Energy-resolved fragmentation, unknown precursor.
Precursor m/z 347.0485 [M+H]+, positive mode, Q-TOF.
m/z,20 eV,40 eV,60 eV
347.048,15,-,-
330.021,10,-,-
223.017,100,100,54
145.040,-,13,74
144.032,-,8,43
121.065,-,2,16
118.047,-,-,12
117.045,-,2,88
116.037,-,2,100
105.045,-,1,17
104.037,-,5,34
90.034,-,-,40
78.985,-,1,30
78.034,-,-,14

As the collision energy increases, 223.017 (C9H7N2O3S+) gives way to 116.037 (C7H4N2+) as the dominant ion.
fragments	223.017 C9H7N2O3S+; 145.040 C8H5N2O+; 117.045 C7H5N2+; 116.037 C7H4N2+; 78.985 CH3O2S+
formula	C11H14N4O5S2
smiles	CS(=O)(=O)c1nc(C(=O)NCCS(N)(=O)=O)c2ccccn12
